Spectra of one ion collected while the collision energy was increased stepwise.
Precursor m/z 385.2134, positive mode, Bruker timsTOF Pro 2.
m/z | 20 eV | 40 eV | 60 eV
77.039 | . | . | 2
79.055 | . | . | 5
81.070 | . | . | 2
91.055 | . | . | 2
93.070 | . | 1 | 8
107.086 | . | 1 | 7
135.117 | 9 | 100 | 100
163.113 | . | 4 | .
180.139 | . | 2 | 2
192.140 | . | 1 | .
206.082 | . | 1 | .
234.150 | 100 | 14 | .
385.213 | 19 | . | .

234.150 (C14H20NO2+) rules the low-energy spectrum, and 135.117 (C10H15+) rules the high-energy one.
Q: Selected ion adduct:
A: [M+H]+
Q: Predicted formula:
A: C22H28N2O4
Q: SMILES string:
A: COC(=O)c1cccc(NC(=O)CCNC(=O)C23CC4CC(CC(C4)C2)C3)c1
